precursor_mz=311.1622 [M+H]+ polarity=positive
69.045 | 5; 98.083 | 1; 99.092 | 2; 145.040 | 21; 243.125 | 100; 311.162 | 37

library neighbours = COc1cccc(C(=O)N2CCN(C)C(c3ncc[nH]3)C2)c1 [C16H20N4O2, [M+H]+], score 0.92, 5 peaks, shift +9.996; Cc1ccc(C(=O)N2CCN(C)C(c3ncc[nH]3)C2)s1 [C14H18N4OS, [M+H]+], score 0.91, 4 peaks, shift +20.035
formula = C16H18N6O
fragments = 243.125 C13H15N4O+; 145.040 C8H5N2O+; 69.045 C3H5N2+
groups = amide, tertiary amine, benzene ring, piperazine, imidazole, pyrazole
smiles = CN1CCN(C(=O)c2ccc3[nH]ncc3c2)CC1c1ncc[nH]1
instrument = Bruker timsTOF Pro 2
collision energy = 20 eV
ccs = 174.2
